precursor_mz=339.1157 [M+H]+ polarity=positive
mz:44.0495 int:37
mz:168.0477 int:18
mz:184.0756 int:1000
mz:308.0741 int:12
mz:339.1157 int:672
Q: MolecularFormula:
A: C19H18N2O2S
Q: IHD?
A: 12
Q: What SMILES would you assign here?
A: CN(Cc1cccnc1Oc1ccccc1)C(=O)Cc1cccs1
Q: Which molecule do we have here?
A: N-METHYL-N-[(2-PHENOXYPYRIDIN-3-YL)METHYL]-2-(THIOPHEN-2-YL)ACETAMIDE
Q: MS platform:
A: Orbitrap ID-X
Q: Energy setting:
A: NCE 20%
